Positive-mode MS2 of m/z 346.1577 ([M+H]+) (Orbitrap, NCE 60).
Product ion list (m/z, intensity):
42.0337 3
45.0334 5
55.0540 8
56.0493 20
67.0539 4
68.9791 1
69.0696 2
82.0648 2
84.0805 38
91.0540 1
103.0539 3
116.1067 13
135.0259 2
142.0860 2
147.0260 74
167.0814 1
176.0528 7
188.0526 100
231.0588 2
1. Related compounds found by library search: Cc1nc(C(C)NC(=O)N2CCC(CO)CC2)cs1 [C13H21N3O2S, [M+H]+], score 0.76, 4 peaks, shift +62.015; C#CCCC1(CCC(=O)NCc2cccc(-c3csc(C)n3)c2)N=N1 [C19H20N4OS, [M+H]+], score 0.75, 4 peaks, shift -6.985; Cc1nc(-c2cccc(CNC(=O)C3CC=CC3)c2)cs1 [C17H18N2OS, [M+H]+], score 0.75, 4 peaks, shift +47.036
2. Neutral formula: C18H23N3O2S
3. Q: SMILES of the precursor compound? COCC1CCN(C(=O)NCc2ccc(-c3csc(C)n3)cc2)C1
